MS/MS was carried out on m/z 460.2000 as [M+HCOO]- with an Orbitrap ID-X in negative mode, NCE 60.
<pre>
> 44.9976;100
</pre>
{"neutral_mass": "415.2020", "formula": "C21H26FN5O3", "precursor_ion": "C22H27FN5O5-", "name": "4-[5-Fluoro-6-(4-methoxyphenyl)pyrimidin-4-yl]-N-(oxan-4-yl)piperazine-1-carboxamide", "smiles": "c1cc(OC)ccc1-c1ncnc(N2CCN(C(=O)NC3CCOCC3)CC2)c1F"}
